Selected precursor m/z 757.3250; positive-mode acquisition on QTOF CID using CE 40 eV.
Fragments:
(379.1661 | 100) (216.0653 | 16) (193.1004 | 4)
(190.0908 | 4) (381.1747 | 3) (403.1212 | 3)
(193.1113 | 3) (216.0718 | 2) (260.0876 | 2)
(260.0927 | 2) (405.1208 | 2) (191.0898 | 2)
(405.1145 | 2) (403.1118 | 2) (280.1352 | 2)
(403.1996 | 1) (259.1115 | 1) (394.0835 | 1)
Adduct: [2M+H]+
Formula: C22H22N2O4
Precursor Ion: C44H45N4O8+
Groups: amide; imide; benzene ring; morpholine
Name: 1-{[4-(2-phenylmorpholine-4-carbonyl)phenyl]methyl}pyrrolidine-2,5-dione
Smiles: O=C(c1ccc(CN2C(=O)CCC2=O)cc1)N1CCOC(c2ccccc2)C1
